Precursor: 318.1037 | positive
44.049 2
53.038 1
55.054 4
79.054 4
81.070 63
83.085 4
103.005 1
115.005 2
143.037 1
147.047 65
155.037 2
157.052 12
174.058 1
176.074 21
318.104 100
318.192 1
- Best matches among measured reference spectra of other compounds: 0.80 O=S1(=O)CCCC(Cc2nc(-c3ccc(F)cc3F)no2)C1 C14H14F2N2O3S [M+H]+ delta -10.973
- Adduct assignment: [M+H]+
- Formula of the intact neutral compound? C13H20ClN3O2S
- Which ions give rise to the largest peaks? 176.074 C7H14NO2S+; 147.047 C6H11O2S+; 81.070 C6H9+
- Which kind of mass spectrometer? Orbitrap ID-X
- Energy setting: stepped or merged NCE 20/45/60
